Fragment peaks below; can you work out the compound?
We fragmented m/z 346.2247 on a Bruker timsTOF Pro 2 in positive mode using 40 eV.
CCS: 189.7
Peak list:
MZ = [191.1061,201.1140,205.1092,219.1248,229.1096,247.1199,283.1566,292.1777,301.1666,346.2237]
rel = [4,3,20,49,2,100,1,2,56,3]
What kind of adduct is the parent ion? [M+H]+. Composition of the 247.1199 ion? C12H15N4O2+. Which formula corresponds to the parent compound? C18H27N5O2. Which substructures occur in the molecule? alcohol; tertiary amine; pyrrolidine; pyrimidine. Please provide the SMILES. CN(C)CC1CC(O)CN1c1cc(N2CC3(CC=CCO3)C2)ncn1.
